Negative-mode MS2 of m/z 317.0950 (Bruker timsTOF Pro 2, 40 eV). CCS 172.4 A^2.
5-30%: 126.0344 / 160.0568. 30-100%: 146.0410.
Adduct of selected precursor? [M-H]-
Identify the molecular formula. C16H15FN2O4
Predicted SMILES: O=C(O)CC1COCCN1C(=O)c1cc(F)cc2cccnc12
Name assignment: 2-[4-(6-fluoroquinoline-8-carbonyl)morpholin-3-yl]acetic acid
